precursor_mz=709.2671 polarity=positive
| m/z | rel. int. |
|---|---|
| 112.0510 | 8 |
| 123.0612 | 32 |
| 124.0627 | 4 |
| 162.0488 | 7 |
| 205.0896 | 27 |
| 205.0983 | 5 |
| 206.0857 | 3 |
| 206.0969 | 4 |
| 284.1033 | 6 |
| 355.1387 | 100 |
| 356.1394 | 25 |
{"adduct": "[2M+H]+", "formula": "C16H17F3N4O2", "fragments": "205.0896 C7H11F2N4O+, 112.0510 C4H6N3O+", "smiles": "CC(C(=O)N1CCn2c(nn(CC(F)F)c2=O)C1)c1cccc(F)c1", "instrument": "Bruker timsTOF Pro 2", "collision_energy": "60 eV", "ccs": "242.9"}
